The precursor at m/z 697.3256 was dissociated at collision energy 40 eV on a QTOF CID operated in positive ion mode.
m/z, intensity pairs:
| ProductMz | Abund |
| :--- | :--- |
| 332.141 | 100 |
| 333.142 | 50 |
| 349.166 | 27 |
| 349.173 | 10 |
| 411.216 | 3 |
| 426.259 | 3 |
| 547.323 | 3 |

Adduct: [2M+H]+
Formula: C20H20N4O2
Precursor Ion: C40H41N8O4+
Smiles: NC(=O)c1cn(CC(=O)N2CCCC2c2cccnc2)c2ccccc12
